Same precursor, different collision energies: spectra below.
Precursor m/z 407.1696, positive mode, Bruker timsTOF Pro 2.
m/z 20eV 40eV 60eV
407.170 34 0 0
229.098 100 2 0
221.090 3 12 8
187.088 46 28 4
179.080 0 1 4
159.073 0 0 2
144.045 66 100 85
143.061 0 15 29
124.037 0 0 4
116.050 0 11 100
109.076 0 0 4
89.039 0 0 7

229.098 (C13H13N2O2+) rules the low-energy spectrum, and 116.050 (C8H6N+) rules the high-energy one.
Question: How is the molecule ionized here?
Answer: [M+H]+
Question: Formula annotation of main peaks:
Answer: 229.098 C13H13N2O2+, 221.090 C9H12F3N2O+, 116.050 C8H6N+
Question: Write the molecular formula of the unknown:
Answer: C20H21F3N4O2
Question: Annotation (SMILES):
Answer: Cc1nn(CC(F)(F)F)c(C)c1C1COCCN1C(=O)c1cccc2cc[nH]c12
